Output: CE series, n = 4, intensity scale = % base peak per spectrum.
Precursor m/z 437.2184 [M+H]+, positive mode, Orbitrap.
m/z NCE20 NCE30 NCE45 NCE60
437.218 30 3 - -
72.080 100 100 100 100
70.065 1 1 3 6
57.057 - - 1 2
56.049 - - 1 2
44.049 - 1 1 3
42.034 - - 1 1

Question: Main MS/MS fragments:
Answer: 72.080 C4H10N+
Question: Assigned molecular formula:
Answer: C24H28N4O4
Question: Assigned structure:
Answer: c1cc(OC)cc2c1OCC(C(=O)Nc1ccc(-c3cn[nH]c3)cc1OCCN(C)C)C2
Question: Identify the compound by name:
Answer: chroman 1
